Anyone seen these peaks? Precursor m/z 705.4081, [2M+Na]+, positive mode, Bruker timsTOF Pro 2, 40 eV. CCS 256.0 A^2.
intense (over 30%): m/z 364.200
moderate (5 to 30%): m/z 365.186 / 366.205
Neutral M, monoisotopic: 341.2103
Empirical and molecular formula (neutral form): C20H27N3O2
